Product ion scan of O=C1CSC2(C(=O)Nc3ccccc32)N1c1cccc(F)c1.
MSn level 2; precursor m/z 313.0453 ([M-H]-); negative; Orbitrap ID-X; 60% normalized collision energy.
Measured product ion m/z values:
41.9980 159
116.0499 260
147.0140 170
148.0218 629
162.0010 94
176.0166 412
235.0666 999
239.0616 187
